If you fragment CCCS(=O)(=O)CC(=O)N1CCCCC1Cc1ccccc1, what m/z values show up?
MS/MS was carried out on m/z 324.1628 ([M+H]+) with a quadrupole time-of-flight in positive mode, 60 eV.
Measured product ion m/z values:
{"mz_values": [65.0386, 84.0808, 91.0547, 105.0708, 115.0548, 117.0704, 126.0913, 129.0701], "intensity_values": [4, 4, 100, 6, 30, 39, 10, 6], "ion": ["C5H5+", "C5H10N+", "C7H7+", "C8H9+", "C9H7+", "C9H9+", "C7H12NO+", "C10H9+"]}
CCS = 170.8
